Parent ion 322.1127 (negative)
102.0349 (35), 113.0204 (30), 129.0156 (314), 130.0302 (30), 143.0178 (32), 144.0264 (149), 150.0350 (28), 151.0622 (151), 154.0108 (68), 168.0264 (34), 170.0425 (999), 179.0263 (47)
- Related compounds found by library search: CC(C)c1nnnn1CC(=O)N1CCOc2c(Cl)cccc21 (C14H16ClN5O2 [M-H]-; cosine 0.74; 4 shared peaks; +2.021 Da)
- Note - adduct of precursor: [M-H]-
- Candidate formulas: C14H15F2N5O2 (+1.8 ppm), C14H23F2NOS2 (+3.3 ppm), C16H18FNO5 (+9.5 ppm); 43 CHNOPSFCl formulas within 10 ppm
- Molecular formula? C14H15F2N5O2
- Please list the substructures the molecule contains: amide; benzene ring; aryl fluoride
- Report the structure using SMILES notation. CC(C)c1nnnn1CC(=O)N1CCOc2c(F)ccc(F)c21
- Compound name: 1-(5,8-difluoro-3,4-dihydro-2H-1,4-benzoxazin-4-yl)-2-[5-(propan-2-yl)-1H-1,2,3,4-tetrazol-1-yl]ethan-1-one
- Instrument: Bruker timsTOF Pro 2
- CE: 40 eV
- CCS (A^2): 171.3
